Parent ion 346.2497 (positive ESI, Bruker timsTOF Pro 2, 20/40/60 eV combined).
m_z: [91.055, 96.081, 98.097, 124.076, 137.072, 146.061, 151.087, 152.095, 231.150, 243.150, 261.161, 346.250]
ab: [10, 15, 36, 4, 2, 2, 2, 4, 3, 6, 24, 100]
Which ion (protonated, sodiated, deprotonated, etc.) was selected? [M+H]+. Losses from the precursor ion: C5H11N (piperidine) to 261.161. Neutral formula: C20H31N3O2. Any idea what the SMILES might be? CC1(O)CCCN(C(=O)NCc2ccc(CN3CCCCC3)cc2)C1.
